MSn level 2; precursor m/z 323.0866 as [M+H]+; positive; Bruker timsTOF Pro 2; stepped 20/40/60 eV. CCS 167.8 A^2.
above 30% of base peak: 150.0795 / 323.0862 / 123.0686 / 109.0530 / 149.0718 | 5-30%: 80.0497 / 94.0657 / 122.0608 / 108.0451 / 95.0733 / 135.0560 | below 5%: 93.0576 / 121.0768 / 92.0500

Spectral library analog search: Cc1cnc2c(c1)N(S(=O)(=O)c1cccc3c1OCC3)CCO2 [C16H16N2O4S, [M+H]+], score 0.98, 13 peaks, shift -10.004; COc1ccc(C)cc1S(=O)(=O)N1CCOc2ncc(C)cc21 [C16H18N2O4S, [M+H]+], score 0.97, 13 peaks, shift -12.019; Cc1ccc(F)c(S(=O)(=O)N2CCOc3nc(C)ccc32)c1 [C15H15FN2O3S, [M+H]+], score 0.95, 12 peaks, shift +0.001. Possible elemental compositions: C15H15FN2O3S (+1.8 ppm), C8H20Cl2N4O5 (-5.4 ppm), C7H20ClFN6OS2 (-6.0 ppm), C12H19O8P (-7.5 ppm), C8H20FN2O6PS (+9.2 ppm); 84 CHNOPSFCl formulas within 10 ppm. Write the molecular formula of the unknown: C15H15FN2O3S. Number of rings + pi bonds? 9. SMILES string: Cc1cnc2c(c1)N(S(=O)(=O)c1cc(F)ccc1C)CCO2.
